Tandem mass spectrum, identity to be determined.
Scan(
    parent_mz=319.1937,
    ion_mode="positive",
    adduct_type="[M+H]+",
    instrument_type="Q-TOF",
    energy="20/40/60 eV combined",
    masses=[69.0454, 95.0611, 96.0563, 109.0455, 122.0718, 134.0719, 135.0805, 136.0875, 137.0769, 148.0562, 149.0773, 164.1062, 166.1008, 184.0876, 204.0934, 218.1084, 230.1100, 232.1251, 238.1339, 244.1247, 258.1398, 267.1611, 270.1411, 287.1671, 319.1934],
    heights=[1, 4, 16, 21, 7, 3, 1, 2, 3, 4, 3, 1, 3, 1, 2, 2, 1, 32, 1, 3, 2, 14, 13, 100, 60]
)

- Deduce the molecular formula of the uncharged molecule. C17H23FN4O
- Inferred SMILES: c1cc(C(C)CNC2CCc3nc(COC)nn3C2)ccc1F
- Compound: N-[2-(4-fluorophenyl)propyl]-2-(methoxymethyl)-5H,6H,7H,8H-[1,2,4]triazolo[1,5-a]pyridin-6-amine
